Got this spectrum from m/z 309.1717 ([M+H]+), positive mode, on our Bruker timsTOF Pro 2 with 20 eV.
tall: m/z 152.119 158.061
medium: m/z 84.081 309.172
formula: C18H20N4O
smiles: Cc1[nH]c2ccccc2c1C(=O)N1CCCC(n2cccn2)C1
name: 2-methyl-3-[3-(1H-pyrazol-1-yl)piperidine-1-carbonyl]-1H-indole
